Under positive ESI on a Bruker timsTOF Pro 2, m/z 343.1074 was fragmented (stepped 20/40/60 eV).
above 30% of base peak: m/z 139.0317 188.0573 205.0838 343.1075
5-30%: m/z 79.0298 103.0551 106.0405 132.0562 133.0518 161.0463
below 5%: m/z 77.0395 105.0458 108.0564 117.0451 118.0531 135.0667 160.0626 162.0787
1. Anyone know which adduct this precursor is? [M+H]+
2. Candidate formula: C16H15ClN6O
3. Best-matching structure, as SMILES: CC(NC(=O)Nc1cnn(-c2ncccn2)c1)c1ccc(Cl)cc1
4. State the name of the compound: 1-[1-(4-chlorophenyl)ethyl]-3-[1-(pyrimidin-2-yl)-1H-pyrazol-4-yl]urea
